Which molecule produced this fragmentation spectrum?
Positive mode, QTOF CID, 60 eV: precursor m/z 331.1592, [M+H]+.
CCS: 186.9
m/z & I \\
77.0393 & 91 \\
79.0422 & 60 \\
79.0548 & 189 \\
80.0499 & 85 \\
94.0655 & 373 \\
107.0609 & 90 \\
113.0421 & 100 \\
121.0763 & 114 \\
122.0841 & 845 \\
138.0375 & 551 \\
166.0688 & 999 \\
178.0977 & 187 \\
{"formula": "C17H22N4OS", "smiles": "CN(C)c1cc(C(=O)NCCc2nc3c(s2)CCCC3)ccn1"}
